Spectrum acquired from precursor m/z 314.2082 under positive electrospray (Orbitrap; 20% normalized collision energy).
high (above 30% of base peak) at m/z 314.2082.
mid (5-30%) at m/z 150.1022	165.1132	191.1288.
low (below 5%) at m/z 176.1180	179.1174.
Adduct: [M+H]+
Formula: C16H23N7
Groups: piperazine; pyrimidine
Smiles: Cc1cc(N2CCN(c3ccc(N(C)C)nn3)CC2)nc(C)n1
Name: 6-[4-(2,6-Dimethylpyrimidin-4-yl)piperazin-1-yl]-N,N-dimethylpyridazin-3-amine
